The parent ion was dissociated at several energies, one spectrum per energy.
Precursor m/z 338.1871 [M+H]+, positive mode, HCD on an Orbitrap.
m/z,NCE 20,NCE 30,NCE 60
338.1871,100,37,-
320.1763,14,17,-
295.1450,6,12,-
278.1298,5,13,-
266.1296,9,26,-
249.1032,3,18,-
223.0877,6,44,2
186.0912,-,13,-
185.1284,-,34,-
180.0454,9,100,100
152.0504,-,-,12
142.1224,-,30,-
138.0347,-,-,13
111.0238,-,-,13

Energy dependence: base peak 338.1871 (C17H25FN3O3+) at low CE -> 180.0454 (C9H7FNO2+) at high CE.
Question: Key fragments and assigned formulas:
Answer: 320.1763 C17H23FN3O2+, 295.1450 C15H20FN2O3+, 278.1298 C14H17FN3O2+, 266.1296 C13H17FN3O2+, 249.1032 C13H14FN2O2+, 223.0877 C11H12FN2O2+, 185.1284 C9H17N2O2+, 180.0454 C9H7FNO2+
Question: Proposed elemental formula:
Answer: C17H24FN3O3
Question: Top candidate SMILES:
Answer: C1CN(C(CC)CO)CCN1C(=O)c1cc(NC(C)=O)ccc1F
